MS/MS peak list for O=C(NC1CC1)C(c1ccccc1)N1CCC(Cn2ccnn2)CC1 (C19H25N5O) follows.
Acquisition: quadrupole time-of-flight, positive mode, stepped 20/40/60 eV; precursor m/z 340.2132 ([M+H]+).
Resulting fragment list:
91.0550;211  98.0971;439  103.0549;212  118.0661;55  127.0548;51  128.0624;135  129.0703;253  135.0811;44  146.0970;372  158.0970;195  186.1284;197  188.1437;46  255.1610;266  271.1814;999  340.2139;372
Ion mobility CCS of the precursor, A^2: 186.1
